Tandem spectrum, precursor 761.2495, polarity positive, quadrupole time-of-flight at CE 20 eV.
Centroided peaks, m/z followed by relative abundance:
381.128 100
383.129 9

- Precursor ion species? [2M+H]+
- Anyone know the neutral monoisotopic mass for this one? 380.1206
- what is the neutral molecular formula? C18H21FN2O4S
- Ring/double-bond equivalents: 9
